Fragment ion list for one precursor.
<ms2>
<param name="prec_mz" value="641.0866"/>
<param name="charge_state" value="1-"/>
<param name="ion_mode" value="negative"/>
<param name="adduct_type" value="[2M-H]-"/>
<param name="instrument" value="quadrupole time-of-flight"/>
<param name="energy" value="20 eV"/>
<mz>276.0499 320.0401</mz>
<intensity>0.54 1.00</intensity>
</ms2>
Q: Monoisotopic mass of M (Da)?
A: 321.0471
Q: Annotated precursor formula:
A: C30H23F2N2O8S2-
Q: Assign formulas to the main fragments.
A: 320.0401 C15H11FNO4S-; 276.0499 C14H11FNO2S-
Q: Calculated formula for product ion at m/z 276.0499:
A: C14H11FNO2S-
Q: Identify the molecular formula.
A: C15H12FNO4S
Q: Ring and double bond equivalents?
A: 10
Q: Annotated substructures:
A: carboxylic acid; aniline nitrogen; sulfonamide; benzene ring; aryl fluoride
Q: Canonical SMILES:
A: O=C(O)c1ccc(S(=O)(=O)N2CCc3ccccc32)cc1F
